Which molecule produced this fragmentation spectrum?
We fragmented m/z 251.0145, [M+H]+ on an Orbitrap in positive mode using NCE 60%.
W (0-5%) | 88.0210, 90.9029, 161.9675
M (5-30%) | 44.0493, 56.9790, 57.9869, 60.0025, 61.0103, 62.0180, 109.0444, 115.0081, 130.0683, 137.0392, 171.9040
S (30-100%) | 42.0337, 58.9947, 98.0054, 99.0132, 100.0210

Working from [M+H]+: M = 251.0145 - 1.0073 = 250.0072 Da.
With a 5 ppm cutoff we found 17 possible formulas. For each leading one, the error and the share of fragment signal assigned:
C8H3FN6OS -0.3 ppm, 46%
C10H7ClN4S -3.1 ppm, 86%
C7H10N2O4S2 -3.9 ppm, 93%
With C7H10N2O4S2, the peak at m/z 161.9675 becomes C4H4NO2S2+; with C10H7ClN4S it stays unassigned.
C7H10N2O4S2 accounts for the largest share of fragment intensity and is selected (-3.9 ppm, RDBE 4).
Annotated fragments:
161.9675 C4H4NO2S2+, loss of C3H7NO2
100.0210 C4H6NS+, loss of C3H5NO4S
99.0132 C4H5NS+, loss of C3H6NO4S
98.0054 C4H4NS+, loss of C3H7NO4S
44.0493 C2H6N+, loss of C5H5NO4S2
42.0337 C2H4N+, loss of C5H7NO4S2
Formula C7H10N2O4S2 - structure Cc1ncc(S(=O)(=O)N(C)CC(=O)O)s1.
